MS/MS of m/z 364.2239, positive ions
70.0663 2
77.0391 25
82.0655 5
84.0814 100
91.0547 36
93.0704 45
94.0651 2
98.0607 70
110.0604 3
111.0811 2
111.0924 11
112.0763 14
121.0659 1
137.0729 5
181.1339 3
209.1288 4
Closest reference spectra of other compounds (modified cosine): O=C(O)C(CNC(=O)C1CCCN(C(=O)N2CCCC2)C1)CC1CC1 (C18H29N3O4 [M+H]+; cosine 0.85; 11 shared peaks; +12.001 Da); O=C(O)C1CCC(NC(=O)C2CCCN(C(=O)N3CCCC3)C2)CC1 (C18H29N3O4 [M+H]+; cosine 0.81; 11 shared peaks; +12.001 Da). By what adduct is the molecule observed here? [M+H]+. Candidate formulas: C22H28F3N (-2.1 ppm), C19H29N3O4 (+2.2 ppm), C16H30F5NO2 (-8.4 ppm); 30 CHNOPSFCl formulas within 10 ppm. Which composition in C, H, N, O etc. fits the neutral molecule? C19H29N3O4. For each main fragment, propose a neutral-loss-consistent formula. 137.0729 C7H9N2O+; 112.0763 C6H10NO+; 111.0924 C6H11N2+; 98.0607 C5H8NO+; 93.0704 C7H9+; 91.0547 C7H7+; 84.0814 C5H10N+; 77.0391 C6H5+. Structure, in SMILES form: O=C(O)C1CC2CC(NC(=O)C3CCCN(C(=O)N4CCCC4)C3)C2C1. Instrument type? Bruker timsTOF Pro 2. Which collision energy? 60 eV. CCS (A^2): 196.8.
